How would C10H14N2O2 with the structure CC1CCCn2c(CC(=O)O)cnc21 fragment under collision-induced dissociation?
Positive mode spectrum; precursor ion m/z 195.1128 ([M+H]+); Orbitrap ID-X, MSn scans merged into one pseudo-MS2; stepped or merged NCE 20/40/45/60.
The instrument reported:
54.0338 : 0.14 | 69.0697 : 0.12 "C5H9+" | 107.0603 : 0.23 "C6H7N2+" | 108.0681 : 0.13 "C6H8N2+" | 133.0760 : 0.34 "C8H9N2+" | 134.0837 : 0.39 "C8H10N2+" | 149.1072 : 1.00 "C9H13N2+" | 195.1128 : 0.37 "C10H15N2O2+"
